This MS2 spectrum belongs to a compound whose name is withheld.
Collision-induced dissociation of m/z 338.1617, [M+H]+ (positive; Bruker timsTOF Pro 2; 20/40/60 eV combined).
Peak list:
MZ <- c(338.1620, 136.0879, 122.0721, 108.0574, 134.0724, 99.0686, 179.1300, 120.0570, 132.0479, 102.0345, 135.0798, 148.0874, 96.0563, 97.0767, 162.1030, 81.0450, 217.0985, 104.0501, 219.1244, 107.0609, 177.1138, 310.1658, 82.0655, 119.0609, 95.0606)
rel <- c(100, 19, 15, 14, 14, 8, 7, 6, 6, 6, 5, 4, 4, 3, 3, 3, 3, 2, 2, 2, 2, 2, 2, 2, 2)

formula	C18H19N5O2
smiles	c1cc(C#N)ccc1OCC(=O)N1CCCN(c2cccnn2)CC1
